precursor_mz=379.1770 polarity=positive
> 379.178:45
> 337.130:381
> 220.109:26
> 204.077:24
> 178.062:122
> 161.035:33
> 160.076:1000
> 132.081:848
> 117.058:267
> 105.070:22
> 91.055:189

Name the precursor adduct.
[M+H]+
What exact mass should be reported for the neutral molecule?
378.1692
Formula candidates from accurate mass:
C10H27FN6O6S (+0.1 ppm), C14H28ClN6O2P (-0.7 ppm), C20H30Cl2F2 (+1.2 ppm), C21H22N4O3 (+1.4 ppm), C14H19FN10O2 (+5.5 ppm); 89 CHNOPSFCl formulas within 10 ppm
Which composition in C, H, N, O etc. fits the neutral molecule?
C21H22N4O3
Assigned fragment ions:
337.130 C18H17N4O3+, 178.062 C8H8N3O2+, 161.035 C8H5N2O2+, 160.076 C10H10NO+, 132.081 C9H10N+, 117.058 C8H7N+, 91.055 C7H7+
Losses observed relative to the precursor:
C3H6 (propene) to 337.130
Which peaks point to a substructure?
91.055 = benzyl/tropylium
Functional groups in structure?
amide; lactam; benzene ring; pyridine
Please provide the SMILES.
Cc1cc(C(=O)NCCN2C(=O)Cc3ccccc32)c2c(C(C)C)noc2n1
Instrument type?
Bruker timsTOF Pro 2
Collision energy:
stepped 20/40/60 eV
Collision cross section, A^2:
195.4
